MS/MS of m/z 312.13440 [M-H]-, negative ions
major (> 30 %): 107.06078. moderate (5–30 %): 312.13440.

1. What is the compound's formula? C17H19N3O3
2. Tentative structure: Cc1nc2c([nH]1)CC(C(=O)NCc1ccc3c(c1)OCO3)CC2
3. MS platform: Orbitrap ID-X
4. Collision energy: 45% (normalized)
